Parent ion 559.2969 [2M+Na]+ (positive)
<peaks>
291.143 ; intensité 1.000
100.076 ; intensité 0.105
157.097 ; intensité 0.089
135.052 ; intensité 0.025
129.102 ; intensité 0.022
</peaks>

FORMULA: C12H20N4O3
FRAGMENTS: 291.143 C12H20N4NaO3+; 157.097 C7H13N2O2+; 100.076 C5H10NO+
DIAGNOSTIC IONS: 100.076 = methylene-morpholinium
SMILES: CCCc1nc(CN2CCOC(C)C2C(N)=O)no1
INSTRUMENT: Bruker timsTOF Pro 2
COLLISION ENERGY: 40 eV
CCS: 222.1
